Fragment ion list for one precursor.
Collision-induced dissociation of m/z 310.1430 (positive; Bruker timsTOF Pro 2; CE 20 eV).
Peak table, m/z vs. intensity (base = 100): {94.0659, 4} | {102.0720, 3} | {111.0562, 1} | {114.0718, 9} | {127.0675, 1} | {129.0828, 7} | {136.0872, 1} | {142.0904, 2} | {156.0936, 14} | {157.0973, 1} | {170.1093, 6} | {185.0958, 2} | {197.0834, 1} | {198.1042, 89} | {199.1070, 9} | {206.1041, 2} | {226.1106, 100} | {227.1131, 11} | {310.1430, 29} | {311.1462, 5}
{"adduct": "[M+H]+", "precursor_ion": "C12H17FN7O2+", "formula": "C12H16FN7O2", "rdbe": "8", "smiles": "Cc1nc(CN2CC(F)CC2CNC(=O)c2c[nH]nn2)no1"}
